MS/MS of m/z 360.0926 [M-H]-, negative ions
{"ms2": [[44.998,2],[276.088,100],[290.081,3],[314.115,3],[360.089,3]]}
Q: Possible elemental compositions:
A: C19H15N5OS (+0.4 ppm), C10H18ClF6N3O2 (+1.9 ppm), C16H16FN5O2S (-2.8 ppm); 48 CHNOPSFCl formulas within 5 ppm
Q: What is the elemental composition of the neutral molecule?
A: C19H15N5OS
Q: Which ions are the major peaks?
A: 276.088 C15H10N5O-
Q: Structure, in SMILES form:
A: Cc1nn(-c2ccccc2)c2nc3c(cc12)C(=O)NC(c1cccs1)N3
Q: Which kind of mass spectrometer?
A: Orbitrap ID-X
Q: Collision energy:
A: 20% (normalized)
